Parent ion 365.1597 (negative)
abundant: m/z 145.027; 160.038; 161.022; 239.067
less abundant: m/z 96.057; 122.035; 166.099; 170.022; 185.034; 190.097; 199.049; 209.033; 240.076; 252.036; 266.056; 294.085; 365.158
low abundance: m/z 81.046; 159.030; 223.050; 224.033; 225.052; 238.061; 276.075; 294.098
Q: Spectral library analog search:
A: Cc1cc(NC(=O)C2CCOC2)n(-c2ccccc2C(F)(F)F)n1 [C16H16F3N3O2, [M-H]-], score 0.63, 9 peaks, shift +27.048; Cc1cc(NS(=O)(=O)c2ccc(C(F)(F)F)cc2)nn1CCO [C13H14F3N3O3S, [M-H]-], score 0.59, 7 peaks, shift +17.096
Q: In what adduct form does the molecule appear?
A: [M-H]-
Q: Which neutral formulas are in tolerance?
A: C18H21F3N4O (+0.6 ppm), C8H22F4N10S (-4.4 ppm), C8H25ClF2N10S (+7.9 ppm); 67 CHNOPSFCl formulas within 10 ppm
Q: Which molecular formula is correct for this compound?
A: C18H21F3N4O
Q: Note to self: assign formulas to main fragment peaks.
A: 209.033 C10H4F3N2-, 166.099 C8H12N3O-, 145.027 C7H4F3-
Q: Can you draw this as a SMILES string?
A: Cc1cc(NC(=O)C2CCNC(C)C2)n(-c2cccc(C(F)(F)F)c2)n1
Q: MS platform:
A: Bruker timsTOF Pro 2
Q: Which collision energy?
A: 60 eV
Q: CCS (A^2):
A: 187.1
